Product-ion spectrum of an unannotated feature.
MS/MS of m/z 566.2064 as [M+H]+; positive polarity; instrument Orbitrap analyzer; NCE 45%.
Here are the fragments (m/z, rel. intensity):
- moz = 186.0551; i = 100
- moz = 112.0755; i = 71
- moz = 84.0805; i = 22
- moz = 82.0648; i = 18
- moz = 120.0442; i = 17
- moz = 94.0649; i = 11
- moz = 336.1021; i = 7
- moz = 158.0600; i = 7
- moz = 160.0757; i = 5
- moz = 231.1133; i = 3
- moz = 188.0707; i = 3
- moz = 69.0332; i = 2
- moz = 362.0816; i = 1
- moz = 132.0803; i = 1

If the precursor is [M+H]+, then M = 566.2064 - 1.0073 = 565.1991 Da.
Elemental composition C31H28ClN7O2 (-0.3 ppm, RDBE 21), picked from 257 formulas within 5 ppm.
Here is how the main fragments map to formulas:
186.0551 C11H8NO2+, loss of C20H21ClN6
160.0757 C10H10NO+, loss of C21H19ClN6O
158.0600 C10H8NO+, loss of C21H21ClN6O
120.0442 C7H6NO+, loss of C24H23ClN6O
112.0755 C6H10NO+, loss of C25H19ClN6O
94.0649 C6H8N+, loss of C25H21ClN6O2
84.0805 C5H10N+, loss of C26H19ClN6O2
82.0648 C5H8N+, loss of C26H21ClN6O2
Fragment-to-structure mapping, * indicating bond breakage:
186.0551 *CC=CC(=O)Nc1ccc(C(*)=O)cc1
160.0757 *CC=CC(=O)Nc1ccc(*)cc1
158.0600 *CC=CC(=O)Nc1ccc(*)cc1
112.0755 *C(=O)C=CCN(C)C
Taken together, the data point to THZ1 (C31H28ClN7O2; CN(C)CC=CC(=O)Nc1ccc(C(=O)Nc2cccc(Nc3ncc(Cl)c(-c4c[nH]c5ccccc45)n3)c2)cc1).
